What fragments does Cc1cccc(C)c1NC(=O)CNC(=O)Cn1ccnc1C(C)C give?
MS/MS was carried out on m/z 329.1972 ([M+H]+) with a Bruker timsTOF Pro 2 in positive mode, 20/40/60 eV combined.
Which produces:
strong (>30%): 96.068 [C5H8N2+] 180.114 [C9H14N3O+] 329.198 [C18H25N4O2+]
medium (5-30%): 109.076 [C6H9N2+] 111.092 [C6H11N2+] 123.092 [C7H11N2+] 134.097 [C9H12N+] 151.087 [C8H11N2O+]
